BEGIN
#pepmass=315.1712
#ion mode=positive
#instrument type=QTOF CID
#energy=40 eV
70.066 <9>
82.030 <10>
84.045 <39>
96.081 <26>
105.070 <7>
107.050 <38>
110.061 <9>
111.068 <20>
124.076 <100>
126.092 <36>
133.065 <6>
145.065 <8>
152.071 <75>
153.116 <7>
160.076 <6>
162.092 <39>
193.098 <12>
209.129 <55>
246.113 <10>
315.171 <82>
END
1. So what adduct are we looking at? [M+H]+
2. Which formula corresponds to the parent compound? C18H22N2O3
3. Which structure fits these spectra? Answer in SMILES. Cc1nc(C(C)C)oc1C(=O)N1Cc2ccccc2OC(C)C1
4. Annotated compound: 2-methyl-4-[4-methyl-2-(propan-2-yl)-1,3-oxazole-5-carbonyl]-2,3,4,5-tetrahydro-1,4-benzoxazepine
